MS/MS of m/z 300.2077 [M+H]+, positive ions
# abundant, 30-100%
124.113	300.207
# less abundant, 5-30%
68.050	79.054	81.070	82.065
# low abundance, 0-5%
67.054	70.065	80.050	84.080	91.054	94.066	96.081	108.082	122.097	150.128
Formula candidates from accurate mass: C10H27ClFN7 (+1.2 ppm), C18H25N3O (+2.2 ppm), C11H22FN9 (+7.4 ppm); 11 CHNOPSFCl formulas within 10 ppm. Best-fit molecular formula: C18H25N3O. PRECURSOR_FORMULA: C18H26N3O+. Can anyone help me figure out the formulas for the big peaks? 124.113 C8H14N+; 82.065 C5H8N+; 81.070 C6H9+; 79.054 C6H7+; 68.050 C4H6N+. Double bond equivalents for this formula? 8. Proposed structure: CC(=O)Nc1cccc(NC2CC3CCC(C2)N3C2CC2)c1. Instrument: Bruker timsTOF Pro 2. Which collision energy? 20/40/60 eV combined. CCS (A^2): 178.0.
